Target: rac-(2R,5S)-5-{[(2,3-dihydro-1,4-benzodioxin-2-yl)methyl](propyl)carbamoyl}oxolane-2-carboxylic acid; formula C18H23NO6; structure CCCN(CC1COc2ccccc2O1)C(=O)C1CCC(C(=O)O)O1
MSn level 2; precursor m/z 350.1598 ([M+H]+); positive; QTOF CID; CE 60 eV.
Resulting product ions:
|mass|RA|ion|
|:-:|:-:|:-:|
|69.0347|441|C4H5O+|
|72.0819|134|C4H10N+|
|77.0393|208|C6H5+|
|87.0449|209|C4H7O2+|
|91.0549|444|C7H7+|
|98.0972|144|C6H12N+|
|100.1128|137|C6H14N+|
|103.0548|189|C8H7+|
|119.0496|163|C8H7O+|
|121.0291|559|C7H5O2+|
|147.0448|999|C9H7O2+|
|149.0603|144|C9H9O2+|
